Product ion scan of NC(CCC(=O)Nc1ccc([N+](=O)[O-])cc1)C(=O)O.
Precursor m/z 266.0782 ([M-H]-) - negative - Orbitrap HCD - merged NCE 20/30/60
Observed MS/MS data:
strong (>30%): 128.035 [C5H6NO3-] 137.035 [C6H5N2O2-]
medium (5-30%): 45.993 [NO2-] 107.037 [C6H5NO-] 266.078 [C11H12N3O5-]
weak (<5%): 248.067 [C11H10N3O4-]
